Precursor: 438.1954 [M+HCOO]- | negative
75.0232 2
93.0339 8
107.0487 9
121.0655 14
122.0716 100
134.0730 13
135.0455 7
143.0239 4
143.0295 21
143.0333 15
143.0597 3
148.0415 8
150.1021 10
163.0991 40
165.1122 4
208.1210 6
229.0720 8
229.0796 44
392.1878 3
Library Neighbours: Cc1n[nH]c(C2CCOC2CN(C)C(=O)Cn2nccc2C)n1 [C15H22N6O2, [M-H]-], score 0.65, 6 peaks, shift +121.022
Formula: C19H25F2N5O2
Fragments: 229.0796 C10H11F2N2O2-, 163.0991 C8H11N4-, 122.0716 C6H8N3-
Smiles: CCn1cnnc1C1CCCN(CC(=O)NCc2ccc(OC(F)F)cc2)C1
Instrument: Bruker timsTOF Pro 2
Collision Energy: 60 eV
Ccs: 198.2
